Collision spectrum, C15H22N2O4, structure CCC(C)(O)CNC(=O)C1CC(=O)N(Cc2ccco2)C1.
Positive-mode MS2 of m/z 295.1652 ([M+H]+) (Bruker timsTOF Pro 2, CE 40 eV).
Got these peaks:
209.1271 | 2.3 <C11H17N2O2+>; 180.0993 | 3.9; 153.0697 | 2.5; 152.1080 | 2.4 <C9H14NO+>; 141.0669 | 11.6 <C6H9N2O2+>; 124.0385 | 2.5 <C6H6NO2+>; 112.0394 | 31.8 <C5H6NO2+>; 100.0395 | 2.3 <C4H6NO2+>; 96.0445 | 3.5 <C5H6NO+>; 86.0969 | 2.3 <C5H12N+>; 81.0343 | 100.0 <C5H5O+>
CCS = 164.6
